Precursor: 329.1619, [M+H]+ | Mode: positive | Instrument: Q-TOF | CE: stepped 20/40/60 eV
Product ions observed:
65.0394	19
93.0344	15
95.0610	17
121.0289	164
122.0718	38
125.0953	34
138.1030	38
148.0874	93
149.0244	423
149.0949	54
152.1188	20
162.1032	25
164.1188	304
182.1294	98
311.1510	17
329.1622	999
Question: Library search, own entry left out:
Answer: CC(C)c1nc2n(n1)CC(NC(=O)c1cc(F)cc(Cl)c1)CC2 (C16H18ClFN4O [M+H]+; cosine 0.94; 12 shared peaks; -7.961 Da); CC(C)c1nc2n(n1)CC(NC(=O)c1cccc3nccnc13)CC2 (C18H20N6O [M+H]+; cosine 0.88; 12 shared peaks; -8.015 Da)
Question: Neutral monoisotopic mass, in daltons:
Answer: 328.1535
Question: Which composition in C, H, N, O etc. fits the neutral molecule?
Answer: C17H20N4O3
Question: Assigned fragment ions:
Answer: 164.1188 C9H14N3+, 149.0244 C8H5O3+, 121.0289 C7H5O2+
Question: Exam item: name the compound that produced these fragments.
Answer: 3-{[2-(propan-2-yl)-5H,6H,7H,8H-[1,2,4]triazolo[1,5-a]pyridin-6-yl]carbamoyl}benzoic acid
Question: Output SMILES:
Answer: CC(C)c1nc2n(n1)CC(NC(=O)c1cccc(C(=O)O)c1)CC2
